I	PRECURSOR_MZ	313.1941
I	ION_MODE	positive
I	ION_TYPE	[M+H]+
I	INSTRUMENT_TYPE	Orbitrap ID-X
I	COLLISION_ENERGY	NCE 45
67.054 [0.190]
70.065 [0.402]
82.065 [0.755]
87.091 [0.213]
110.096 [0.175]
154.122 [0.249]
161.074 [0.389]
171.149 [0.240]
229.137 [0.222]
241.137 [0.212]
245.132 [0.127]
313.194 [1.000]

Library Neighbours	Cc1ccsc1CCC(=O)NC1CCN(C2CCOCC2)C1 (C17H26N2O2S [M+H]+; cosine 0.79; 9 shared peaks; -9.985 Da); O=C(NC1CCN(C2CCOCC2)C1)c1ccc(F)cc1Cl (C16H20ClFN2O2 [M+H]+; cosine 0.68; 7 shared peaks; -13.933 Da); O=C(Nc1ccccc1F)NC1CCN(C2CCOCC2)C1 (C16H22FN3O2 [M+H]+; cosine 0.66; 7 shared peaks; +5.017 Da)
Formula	C16H28N2O2S
Precursor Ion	C16H29N2O2S+
Diagnostic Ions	70.065 = pyrrolinium (proline/pyrrolidine immonium)
Smiles	O=C(CSC1CCCC1)NC1CCN(C2CCOCC2)C1
